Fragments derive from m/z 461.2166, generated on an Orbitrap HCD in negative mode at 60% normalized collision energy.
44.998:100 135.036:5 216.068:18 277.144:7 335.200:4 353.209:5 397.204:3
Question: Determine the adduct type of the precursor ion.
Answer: [M+HCOO]-
Question: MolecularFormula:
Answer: C24H32O6
Question: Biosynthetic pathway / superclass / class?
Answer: Terpenoids; Steroids; Bufadienolides
Question: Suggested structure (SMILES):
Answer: CC12CCC(O)CC1CCC1C2C(O)C(=O)C2(C)C(c3ccc(=O)oc3)CCC12O
Question: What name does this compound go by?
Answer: Arenobufagin
